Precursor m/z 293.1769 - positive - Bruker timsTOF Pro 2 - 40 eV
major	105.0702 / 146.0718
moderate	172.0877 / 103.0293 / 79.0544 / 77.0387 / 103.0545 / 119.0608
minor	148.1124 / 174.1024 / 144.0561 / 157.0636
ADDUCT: [M+H]+
CANDIDATE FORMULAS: C18H20N4 (+2.8 ppm), C10H21F5N4 (+3.4 ppm), C13H26FN2O2P (-6.7 ppm), C14H26ClFN2O (-7.3 ppm), C15H24N4S (-8.7 ppm); 16 CHNOPSFCl formulas within 10 ppm
FORMULA: C18H20N4
SMILES: C(Cc1ccccc1)N1CCN(c2cc(C#N)ccn2)CC1
NAME: 2-[4-(2-phenylethyl)piperazin-1-yl]pyridine-4-carbonitrile
